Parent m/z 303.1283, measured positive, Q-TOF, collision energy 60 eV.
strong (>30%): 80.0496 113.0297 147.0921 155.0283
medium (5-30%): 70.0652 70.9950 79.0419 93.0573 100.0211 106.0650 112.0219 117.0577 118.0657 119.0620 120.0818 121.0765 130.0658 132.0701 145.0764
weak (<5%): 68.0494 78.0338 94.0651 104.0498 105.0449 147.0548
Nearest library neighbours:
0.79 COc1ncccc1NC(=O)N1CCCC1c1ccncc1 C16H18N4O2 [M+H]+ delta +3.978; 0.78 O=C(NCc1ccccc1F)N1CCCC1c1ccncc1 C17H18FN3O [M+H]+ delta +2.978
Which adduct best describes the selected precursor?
[M+H]+
What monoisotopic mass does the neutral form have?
302.1201
Candidate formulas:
C12H25ClFO3P (-1.2 ppm), C15H18N4OS (+3.0 ppm), C10H18F4N4S (+7.3 ppm), C12H24F2O2S2 (+8.1 ppm); 39 CHNOPSFCl formulas within 10 ppm
Formula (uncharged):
C15H18N4OS
Contained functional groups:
urea, pyridine, pyrrolidine, thiazole
Canonical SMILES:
Cc1ncc(CNC(=O)N2CCCC2c2ccncc2)s1
Common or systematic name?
N-[(2-methyl-1,3-thiazol-5-yl)methyl]-2-(pyridin-4-yl)pyrrolidine-1-carboxamide
